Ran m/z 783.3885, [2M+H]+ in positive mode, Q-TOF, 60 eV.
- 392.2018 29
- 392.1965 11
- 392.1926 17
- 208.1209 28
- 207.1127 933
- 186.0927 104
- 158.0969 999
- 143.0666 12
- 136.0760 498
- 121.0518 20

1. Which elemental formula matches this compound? C23H25N3O3
2. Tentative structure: CCc1cccc2c(CC(=O)NC3CCN(c4ccccc4OC)C3=O)c[nH]c12
